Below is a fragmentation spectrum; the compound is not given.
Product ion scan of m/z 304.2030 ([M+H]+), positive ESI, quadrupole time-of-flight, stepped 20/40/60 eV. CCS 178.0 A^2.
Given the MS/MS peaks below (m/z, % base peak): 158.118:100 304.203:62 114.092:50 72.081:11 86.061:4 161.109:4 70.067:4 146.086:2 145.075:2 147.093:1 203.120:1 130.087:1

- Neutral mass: 303.1947
- Give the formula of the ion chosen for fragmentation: C17H26N3O2+
- Which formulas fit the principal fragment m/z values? 161.109 C10H13N2+; 158.118 C8H16NO2+; 114.092 C6H12NO+; 86.061 C4H8NO+; 72.081 C4H10N+; 70.067 C4H8N+
- Fragment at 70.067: C4H8N+
- Identify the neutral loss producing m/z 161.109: C7H13NO2
- What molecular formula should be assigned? C17H25N3O2
- Total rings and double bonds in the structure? 7
- Can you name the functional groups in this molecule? alcohol, tertiary amine, benzene ring, imidazole
- Structure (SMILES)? Cc1cc2ncn(CC(O)CN3CCCOCC3)c2cc1C
- Title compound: 1-(5,6-dimethyl-1H-1,3-benzodiazol-1-yl)-3-(1,4-oxazepan-4-yl)propan-2-ol
